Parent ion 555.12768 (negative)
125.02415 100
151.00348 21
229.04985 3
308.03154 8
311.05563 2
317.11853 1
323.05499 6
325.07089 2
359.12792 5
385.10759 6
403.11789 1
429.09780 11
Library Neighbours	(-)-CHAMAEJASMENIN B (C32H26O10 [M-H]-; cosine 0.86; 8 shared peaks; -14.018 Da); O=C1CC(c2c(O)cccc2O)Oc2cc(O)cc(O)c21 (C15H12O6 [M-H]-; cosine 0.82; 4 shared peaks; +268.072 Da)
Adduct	[M-H]-
Formula	C31H24O10
Rdbe	20
Np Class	Shikimates and Phenylpropanoids / Flavonoids / Flavanones
Name	Sikokianin C
Smiles	COc1ccc(C2Oc3cc(O)cc(O)c3C(=O)C2C2C(=O)c3c(O)cc(O)cc3OC2c2ccc(O)cc2)cc1
Reported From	Wikstroemia indica, Wikstroemia sikokiana, among others
Instrument	Orbitrap ID-X
Collision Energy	NCE 30
